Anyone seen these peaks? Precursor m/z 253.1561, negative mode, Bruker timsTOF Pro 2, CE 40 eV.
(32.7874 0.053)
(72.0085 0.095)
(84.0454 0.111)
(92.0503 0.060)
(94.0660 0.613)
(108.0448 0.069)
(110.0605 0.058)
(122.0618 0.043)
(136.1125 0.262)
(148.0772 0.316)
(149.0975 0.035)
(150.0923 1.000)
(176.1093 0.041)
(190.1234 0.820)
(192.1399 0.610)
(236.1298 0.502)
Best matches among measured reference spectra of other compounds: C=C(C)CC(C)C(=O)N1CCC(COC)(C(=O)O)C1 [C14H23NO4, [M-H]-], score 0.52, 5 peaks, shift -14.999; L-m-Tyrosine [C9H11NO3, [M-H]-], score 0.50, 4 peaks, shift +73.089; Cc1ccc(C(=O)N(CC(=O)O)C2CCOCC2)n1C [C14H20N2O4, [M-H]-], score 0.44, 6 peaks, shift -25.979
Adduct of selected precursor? [M-H]-
State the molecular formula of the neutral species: C13H22N2O3
Major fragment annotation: 236.1298 C13H18NO3-, 192.1399 C12H18NO-, 190.1234 C12H16NO-, 150.0923 C9H12NO-, 148.0772 C9H10NO-, 136.1125 C9H14N-, 94.0660 C6H8N-, 84.0454 C4H6NO-
Losses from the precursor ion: H3N (ammonia) to 236.1298
Elucidated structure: CC1CC2(CCCC2)CN1C(=O)CC(N)C(=O)O
